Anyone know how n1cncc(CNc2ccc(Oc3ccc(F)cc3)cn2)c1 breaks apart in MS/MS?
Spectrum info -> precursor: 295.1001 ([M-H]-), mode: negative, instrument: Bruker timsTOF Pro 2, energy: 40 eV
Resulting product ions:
67.0298 4
79.0303 9 C4H3N2-
94.0319 16
199.0630 100 C10H7N4O-
201.0737 12
